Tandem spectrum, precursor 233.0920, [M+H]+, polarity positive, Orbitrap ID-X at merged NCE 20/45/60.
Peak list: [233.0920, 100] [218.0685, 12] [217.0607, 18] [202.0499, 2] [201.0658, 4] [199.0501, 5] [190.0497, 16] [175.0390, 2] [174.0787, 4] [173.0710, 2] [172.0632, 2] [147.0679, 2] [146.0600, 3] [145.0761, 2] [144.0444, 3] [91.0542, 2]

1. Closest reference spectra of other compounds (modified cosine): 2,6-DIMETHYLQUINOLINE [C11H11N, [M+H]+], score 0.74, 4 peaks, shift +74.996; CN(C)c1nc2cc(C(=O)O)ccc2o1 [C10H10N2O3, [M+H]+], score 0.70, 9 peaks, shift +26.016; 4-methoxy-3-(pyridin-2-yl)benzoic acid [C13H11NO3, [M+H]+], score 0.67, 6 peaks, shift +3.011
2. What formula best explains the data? C12H12N2O3
3. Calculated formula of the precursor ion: C12H13N2O3+
4. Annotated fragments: 218.0685 C11H10N2O3+, 217.0607 C11H9N2O3+, 201.0658 C11H9N2O2+, 199.0501 C11H7N2O2+, 174.0787 C10H10N2O+
5. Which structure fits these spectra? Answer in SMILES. COc1ccc(C(=O)O)cc1-c1ccnn1C
6. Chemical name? 4-methoxy-3-(1-methyl-1H-pyrazol-5-yl)benzoic acid
